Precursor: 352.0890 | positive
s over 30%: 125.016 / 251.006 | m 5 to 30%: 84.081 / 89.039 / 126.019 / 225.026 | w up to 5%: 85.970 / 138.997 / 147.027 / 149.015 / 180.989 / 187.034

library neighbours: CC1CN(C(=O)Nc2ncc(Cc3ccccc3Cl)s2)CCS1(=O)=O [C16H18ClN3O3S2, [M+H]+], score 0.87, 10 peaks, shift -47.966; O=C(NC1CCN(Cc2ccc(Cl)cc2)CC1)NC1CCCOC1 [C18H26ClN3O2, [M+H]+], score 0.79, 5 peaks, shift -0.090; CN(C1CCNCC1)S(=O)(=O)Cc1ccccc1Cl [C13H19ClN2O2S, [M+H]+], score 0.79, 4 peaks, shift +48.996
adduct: [M+H]+
neutral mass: 351.0808
candidate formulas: C16H18ClN3O2S (+2.6 ppm), C11H18FN5O3S2 (-5.1 ppm), C13H16ClF2N3O4 (+5.6 ppm), C8H17Cl2F2N7O2 (+8.1 ppm); 106 CHNOPSFCl formulas within 10 ppm
formula: C16H18ClN3O2S
diagnostic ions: 125.016 = chlorobenzyl, 84.081 = tetrahydropyridinium (piperidine type)
smiles: O=C(Nc1ncc(Cc2ccccc2Cl)s1)N1CCCC(O)C1
instrument: Bruker timsTOF Pro 2
collision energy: 60 eV
ccs: 182.8
